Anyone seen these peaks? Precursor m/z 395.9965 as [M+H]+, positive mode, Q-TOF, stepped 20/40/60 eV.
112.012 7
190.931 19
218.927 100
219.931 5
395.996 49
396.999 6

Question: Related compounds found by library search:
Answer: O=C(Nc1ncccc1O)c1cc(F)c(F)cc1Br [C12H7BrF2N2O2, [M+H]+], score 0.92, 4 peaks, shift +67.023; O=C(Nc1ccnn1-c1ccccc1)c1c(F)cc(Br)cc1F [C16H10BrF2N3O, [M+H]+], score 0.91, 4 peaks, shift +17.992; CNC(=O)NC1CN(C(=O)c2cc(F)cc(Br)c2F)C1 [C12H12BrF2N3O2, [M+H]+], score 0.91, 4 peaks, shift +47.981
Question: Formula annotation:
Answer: C16H9BrF3N3O
Question: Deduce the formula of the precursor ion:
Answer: C16H10BrF3N3O+
Question: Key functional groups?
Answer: amide, benzene ring, pyrazole, aryl fluoride, aryl bromide
Question: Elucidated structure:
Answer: O=C(Nc1cnn(-c2ccccc2F)c1)c1cc(F)c(F)cc1Br
